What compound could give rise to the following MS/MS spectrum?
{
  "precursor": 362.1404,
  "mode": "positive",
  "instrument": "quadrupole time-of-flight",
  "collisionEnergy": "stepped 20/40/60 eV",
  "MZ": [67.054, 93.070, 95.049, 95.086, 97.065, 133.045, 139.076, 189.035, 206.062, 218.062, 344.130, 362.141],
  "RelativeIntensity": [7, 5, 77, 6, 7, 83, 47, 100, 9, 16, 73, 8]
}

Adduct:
[M+H]+
What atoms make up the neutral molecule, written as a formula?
C19H20FNO5
Can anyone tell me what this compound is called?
3-{[5-(4-fluorophenyl)furan-2-yl]formamido}-2-(oxan-4-yl)propanoic acid
Inferred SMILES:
O=C(NCC(C(=O)O)C1CCOCC1)c1ccc(-c2ccc(F)cc2)o1
